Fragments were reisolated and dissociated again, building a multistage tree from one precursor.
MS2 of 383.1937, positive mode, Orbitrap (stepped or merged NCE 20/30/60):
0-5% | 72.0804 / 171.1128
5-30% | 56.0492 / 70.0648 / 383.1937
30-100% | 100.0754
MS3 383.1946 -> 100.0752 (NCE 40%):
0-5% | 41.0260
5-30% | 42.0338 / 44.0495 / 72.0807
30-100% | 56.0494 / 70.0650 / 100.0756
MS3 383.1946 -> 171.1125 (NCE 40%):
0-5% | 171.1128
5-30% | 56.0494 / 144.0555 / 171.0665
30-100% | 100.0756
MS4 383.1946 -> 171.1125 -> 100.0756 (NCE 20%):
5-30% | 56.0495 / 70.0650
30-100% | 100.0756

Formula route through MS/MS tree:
C18H23N8O2+ -(C13H13N7O)-> C5H10NO+
C18H23N8O2+ -(C10H8N6)-> C8H15N2O2+ -(C3H5NO)-> C5H10NO+
Adduct	[M+H]+
Formula	C18H22N8O2
Smiles	O=C(CN1CCOCC1)N1CCN(c2nc3ccccc3n3nnnc23)CC1
